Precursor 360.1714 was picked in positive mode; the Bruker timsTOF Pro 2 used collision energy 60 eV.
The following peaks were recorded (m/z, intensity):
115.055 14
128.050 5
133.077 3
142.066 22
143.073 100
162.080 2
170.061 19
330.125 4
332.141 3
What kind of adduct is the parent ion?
[M+H]+
Assigned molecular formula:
C22H21N3O2
Write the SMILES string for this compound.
CCN1C(=O)CCc2cc(NC(=O)c3ccc4nc(C)ccc4c3)ccc21
